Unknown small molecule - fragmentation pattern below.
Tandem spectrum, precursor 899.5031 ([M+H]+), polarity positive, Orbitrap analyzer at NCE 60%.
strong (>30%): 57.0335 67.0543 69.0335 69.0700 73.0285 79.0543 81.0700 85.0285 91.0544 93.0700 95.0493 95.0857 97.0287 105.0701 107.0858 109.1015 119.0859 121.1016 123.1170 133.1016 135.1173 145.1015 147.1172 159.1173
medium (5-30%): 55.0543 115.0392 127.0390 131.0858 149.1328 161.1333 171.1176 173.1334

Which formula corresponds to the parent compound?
C46H74O17
Any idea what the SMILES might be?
CC(C)=CC1COC23CC4(CO2)C(CCC2C5(C)CCC(OC6OCC(O)C(OC7OC(CO)C(O)C(O)C7O)C6OC6OC(CO)C(O)C6O)C(C)(C)C5CCC24C)C3C1(C)O
Compound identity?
Bacopasaponin C
Typical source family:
Plantaginaceae
